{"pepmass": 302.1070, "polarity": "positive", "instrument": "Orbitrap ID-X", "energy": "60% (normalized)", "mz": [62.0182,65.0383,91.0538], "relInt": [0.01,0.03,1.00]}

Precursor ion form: [M+H]+
Formula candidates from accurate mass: C14H15N5OS (0.0 ppm), C15H21Cl2NO (-1.0 ppm), C12H22Cl2FNO2 (-4.8 ppm); 18 CHNOPSFCl formulas within 5 ppm
Elemental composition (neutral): C14H15N5OS
Can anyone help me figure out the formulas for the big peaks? 91.0538 C7H7+
Which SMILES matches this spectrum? c1ccc(Cn2cnc(N)c3nc(SCCO)nc2-3)cc1
